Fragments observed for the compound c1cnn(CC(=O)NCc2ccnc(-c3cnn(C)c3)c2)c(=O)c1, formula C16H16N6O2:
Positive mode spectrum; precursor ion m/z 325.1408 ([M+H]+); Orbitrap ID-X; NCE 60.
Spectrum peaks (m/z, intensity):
81.0445: 0.12 / 97.0395: 0.27 / 109.0396: 1.00 / 122.0709: 0.05 / 127.0502: 0.06 / 137.0337: 0.08 / 145.0759: 0.09 / 148.0865: 0.35 / 159.0790: 0.06 / 160.0870: 0.22 / 163.0473: 0.06 / 172.0871: 0.08 / 173.0950: 0.14 / 177.0631: 0.06 / 186.1027: 0.26 / 187.0980: 0.33 / 188.1058: 0.40 / 189.1136: 0.19 / 204.0741: 0.19 / 215.0931: 0.10
